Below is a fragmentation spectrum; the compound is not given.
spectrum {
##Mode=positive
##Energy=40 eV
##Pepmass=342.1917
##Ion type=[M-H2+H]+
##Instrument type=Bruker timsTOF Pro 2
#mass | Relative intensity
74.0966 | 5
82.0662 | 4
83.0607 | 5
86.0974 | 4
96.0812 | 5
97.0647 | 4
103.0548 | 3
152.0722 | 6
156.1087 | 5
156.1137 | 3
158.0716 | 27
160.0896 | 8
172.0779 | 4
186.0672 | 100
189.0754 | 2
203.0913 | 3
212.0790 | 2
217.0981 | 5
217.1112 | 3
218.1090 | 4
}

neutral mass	343.2008
formula	C18H25N5O2
smiles	Cc1nc(-c2cccc(C(=O)NCC3(N(C)C)CCOCC3)c2)n[nH]1
